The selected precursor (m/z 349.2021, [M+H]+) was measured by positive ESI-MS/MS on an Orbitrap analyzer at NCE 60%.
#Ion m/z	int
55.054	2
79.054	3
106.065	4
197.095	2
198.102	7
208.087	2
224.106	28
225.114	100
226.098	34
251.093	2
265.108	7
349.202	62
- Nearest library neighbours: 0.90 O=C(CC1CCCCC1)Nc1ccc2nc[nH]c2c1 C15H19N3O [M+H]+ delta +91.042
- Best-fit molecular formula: C21H24N4O
- Parent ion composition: C21H25N4O+
- Formula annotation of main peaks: 265.108 C15H13N4O+, 225.114 C13H13N4+, 106.065 C7H8N+
- If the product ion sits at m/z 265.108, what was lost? C6H12
- Structural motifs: amide, benzene ring, imidazole, pyrimidine
- Which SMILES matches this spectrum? Cc1ccn2cc(-c3ccc(NC(=O)CCC4CCCC4)cc3)nc2n1
- Name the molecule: 3-CYCLOPENTYL-N-(4-{7-METHYLIMIDAZO[1,2-A]PYRIMIDIN-2-YL}PHENYL)PROPANAMIDE
